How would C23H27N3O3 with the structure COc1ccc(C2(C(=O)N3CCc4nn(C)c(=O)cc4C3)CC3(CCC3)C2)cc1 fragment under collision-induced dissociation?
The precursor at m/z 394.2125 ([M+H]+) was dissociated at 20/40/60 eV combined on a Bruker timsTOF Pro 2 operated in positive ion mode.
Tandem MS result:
over 30%: 394.213 [C23H28N3O3+]
5 to 30%: 121.065 [C8H9O+], 133.065 [C9H9O+], 135.081 [C9H11O+], 144.057 [C8H6N3+], 159.081 [C11H11O+], 163.075 [C10H11O2+], 164.083 [C8H10N3O+], 173.097 [C12H13O+], 201.128 [C14H17O+], 326.150 [C18H20N3O3+]
up to 5%: 77.039 [C6H5+], 91.054 [C7H7+], 137.071 [C7H9N2O+], 145.065 [C10H9O+], 147.080 [C10H11O+], 158.073 [C9H8N3+], 172.089 [C10H10N3+], 187.112 [C13H15O+], 298.155 [C17H20N3O2+]
CCS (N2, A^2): 188.5
